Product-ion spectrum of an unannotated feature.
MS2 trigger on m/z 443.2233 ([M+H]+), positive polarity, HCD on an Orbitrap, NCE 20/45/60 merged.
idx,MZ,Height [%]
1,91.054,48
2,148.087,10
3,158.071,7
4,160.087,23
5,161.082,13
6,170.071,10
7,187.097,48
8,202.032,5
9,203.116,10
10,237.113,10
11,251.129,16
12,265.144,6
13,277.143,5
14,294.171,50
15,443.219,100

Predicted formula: C27H27FN4O
Structural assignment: O=C(CCc1cn(Cc2ccccc2F)c2ccccc12)N1CCN(c2ccccn2)CC1
Known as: 3-{1-[(2-FLUOROPHENYL)METHYL]-1H-INDOL-3-YL}-1-[4-(PYRIDIN-2-YL)PIPERAZIN-1-YL]PROPAN-1-ONE
